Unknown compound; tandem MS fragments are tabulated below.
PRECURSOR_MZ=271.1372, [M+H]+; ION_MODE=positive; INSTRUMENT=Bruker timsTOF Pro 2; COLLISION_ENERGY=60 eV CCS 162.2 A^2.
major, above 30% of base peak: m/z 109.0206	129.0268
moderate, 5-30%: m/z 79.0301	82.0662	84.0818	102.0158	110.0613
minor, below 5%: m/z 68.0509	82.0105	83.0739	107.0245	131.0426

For [M+H]+ the neutral molecule weighs 271.1372 - 1.0073 = 270.1299.
My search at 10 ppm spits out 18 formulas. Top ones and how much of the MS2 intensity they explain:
C7H22N6OS2 +1.0 ppm, 86%
C12H16F2N4O +2.6 ppm, 100%
C9H23ClN4OS +6.7 ppm, 86%
We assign C12H16F2N4O, which fits the MS/MS peaks best (+2.6 ppm; RDBE = 6).
Major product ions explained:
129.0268 C5H3F2N2+, loss of C7H14N2O
110.0613 C6H8NO+, loss of C6H9F2N3
84.0818 C5H10N+, loss of C7H7F2N3O; tetrahydropyridinium (piperidine type)
82.0662 C5H8N+, loss of C7H9F2N3O
Putative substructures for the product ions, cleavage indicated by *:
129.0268 *c1cc(C(F)F)ncn1
110.0613 *C(=O)N1CCCC(*)C1
82.0662 *C1CCCN(*)C1
Record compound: 1-[6-(difluoromethyl)pyrimidine-4-carbonyl]-N-methylpiperidin-3-amine [C12H16F2N4O] CNC1CCCN(C(=O)c2cc(C(F)F)ncn2)C1
